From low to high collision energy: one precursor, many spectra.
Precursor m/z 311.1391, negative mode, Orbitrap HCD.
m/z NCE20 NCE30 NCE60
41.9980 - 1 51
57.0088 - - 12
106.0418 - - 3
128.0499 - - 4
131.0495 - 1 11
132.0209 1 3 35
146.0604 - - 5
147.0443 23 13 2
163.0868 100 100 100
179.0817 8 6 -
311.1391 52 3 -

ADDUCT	[M-H]-
FORMULA	C18H20N2O3
SMILES	C(C(=O)NNC(=O)CCc1ccccc1)c1ccc(OC)cc1
NAME	N'-[(4-methoxyphenyl)acetyl]-3-phenylpropanohydrazide
